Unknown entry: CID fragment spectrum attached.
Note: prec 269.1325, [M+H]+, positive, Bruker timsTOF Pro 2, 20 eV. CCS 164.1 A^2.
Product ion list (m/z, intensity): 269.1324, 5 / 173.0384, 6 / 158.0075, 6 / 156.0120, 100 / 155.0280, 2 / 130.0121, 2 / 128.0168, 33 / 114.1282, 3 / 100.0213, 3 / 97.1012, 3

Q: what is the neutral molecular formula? C13H20N2O2S
Identify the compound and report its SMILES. Cc1csc(=O)n1CC(=O)NC1CCCCCC1
